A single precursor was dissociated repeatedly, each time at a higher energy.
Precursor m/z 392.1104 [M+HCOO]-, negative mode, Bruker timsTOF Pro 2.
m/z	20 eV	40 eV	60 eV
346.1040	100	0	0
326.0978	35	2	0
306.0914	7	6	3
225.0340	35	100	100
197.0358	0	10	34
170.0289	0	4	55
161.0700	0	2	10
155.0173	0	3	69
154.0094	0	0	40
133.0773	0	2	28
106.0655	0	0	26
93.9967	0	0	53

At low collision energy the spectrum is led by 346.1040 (C14H18F2N3O3S-); at high energy, 225.0340 (C9H9N2O3S-) takes over.
- Empirical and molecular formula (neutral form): C14H19F2N3O3S
- Propose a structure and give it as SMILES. CNS(=O)(=O)c1cccc(CNC(=O)N2CCCC2C(F)F)c1
